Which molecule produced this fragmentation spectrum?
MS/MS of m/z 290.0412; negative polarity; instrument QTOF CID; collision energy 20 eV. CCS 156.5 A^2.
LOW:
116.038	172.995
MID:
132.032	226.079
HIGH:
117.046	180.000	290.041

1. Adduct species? [M-H]-
2. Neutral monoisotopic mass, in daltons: 291.0478
3. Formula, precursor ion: C13H9FN3O2S-
4. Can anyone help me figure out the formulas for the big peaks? 180.000 C7H4N2O2S-; 117.046 C7H5N2-; 116.038 C7H4N2-
5. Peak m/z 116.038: C7H4N2-
6. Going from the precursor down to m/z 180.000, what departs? C6H5FN
7. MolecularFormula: C13H10FN3O2S
8. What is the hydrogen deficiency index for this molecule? 10
9. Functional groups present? aniline nitrogen; sulfonamide; benzene ring; pyridine; aryl fluoride
10. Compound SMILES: c1cnc2[nH]cc(S(=O)(=O)Nc3ccc(F)cc3)c2c1
